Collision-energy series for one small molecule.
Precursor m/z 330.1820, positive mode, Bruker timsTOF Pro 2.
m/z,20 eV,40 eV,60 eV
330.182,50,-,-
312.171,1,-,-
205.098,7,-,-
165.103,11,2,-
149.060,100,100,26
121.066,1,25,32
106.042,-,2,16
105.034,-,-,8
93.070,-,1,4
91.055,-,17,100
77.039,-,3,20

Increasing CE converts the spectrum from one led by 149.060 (C9H9O2+) to one led by 91.055 (C7H7+).
1. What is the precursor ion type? [M+H]+
2. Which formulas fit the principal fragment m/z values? 165.103 C9H13N2O+, 149.060 C9H9O2+, 121.066 C8H9O+, 91.055 C7H7+, 77.039 C6H5+
3. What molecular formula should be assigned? C18H23N3O3
4. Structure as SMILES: COc1cc(C(=O)NC2CCC(Cc3nnc(C)o3)C2)ccc1C
